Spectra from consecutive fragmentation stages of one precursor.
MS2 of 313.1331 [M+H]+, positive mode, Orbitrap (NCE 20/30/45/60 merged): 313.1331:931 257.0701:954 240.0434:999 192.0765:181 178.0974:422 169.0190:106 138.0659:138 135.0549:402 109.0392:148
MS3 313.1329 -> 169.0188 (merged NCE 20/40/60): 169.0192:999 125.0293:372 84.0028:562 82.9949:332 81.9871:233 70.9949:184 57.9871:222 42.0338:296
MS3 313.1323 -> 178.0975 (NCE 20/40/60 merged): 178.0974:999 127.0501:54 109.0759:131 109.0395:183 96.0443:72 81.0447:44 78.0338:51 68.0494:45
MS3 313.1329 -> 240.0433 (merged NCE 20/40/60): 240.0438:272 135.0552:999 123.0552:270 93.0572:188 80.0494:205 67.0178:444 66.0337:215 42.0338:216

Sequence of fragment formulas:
C13H21N4O3S+ -(C4H9NO2S)-> C9H12N3O+
C13H21N4O3S+ -(C4H11N)-> C9H10N3O3S+
FORMULA: C13H20N4O3S
SMILES: CCC(C)NS(=O)(=O)c1c(C)[nH]c(C)c1-c1nnc(C)o1
NAME: N-(BUTAN-2-YL)-2,5-DIMETHYL-4-(5-METHYL-1,3,4-OXADIAZOL-2-YL)-1H-PYRROLE-3-SULFONAMIDE
